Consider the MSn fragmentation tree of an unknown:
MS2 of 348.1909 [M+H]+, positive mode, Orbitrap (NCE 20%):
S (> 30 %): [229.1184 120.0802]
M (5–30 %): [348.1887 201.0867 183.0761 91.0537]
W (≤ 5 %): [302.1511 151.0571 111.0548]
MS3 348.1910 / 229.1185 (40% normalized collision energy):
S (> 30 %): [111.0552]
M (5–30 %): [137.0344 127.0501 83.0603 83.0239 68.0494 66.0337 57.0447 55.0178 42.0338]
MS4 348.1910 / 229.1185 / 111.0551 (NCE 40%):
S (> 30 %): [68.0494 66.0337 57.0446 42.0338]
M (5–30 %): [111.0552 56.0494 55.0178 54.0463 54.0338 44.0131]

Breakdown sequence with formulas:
C18H26N3O4+, minus C8H9N gives C10H17N2O4+, minus C5H10O3 gives C5H7N2O+
Q: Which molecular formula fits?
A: C18H25N3O4
Q: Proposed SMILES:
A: CCOC(=O)NN=C1CCN(Cc2ccccc2)CC1C(=O)OCC
